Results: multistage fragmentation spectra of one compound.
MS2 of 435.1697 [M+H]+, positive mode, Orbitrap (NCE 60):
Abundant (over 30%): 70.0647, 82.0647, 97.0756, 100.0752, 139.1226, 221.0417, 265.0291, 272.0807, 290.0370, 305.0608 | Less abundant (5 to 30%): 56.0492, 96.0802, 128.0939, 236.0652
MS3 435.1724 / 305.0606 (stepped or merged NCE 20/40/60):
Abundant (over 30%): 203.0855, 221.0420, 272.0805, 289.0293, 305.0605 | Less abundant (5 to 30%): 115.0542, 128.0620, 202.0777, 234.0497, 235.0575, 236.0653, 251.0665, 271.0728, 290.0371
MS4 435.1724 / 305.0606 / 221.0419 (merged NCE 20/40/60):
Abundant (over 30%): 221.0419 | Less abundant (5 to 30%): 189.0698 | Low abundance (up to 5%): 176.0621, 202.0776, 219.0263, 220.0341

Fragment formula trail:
C23H26F3N2OS+, minus C6H14N2O gives C17H12F3S+, minus C2H3F3 gives C15H9S+
1. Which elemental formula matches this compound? C23H25F3N2OS
2. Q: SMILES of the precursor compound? OCCN1CCN(CCC=C2c3ccccc3Sc3ccc(C(F)(F)F)cc32)CC1
3. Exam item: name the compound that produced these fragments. Flupenthixol
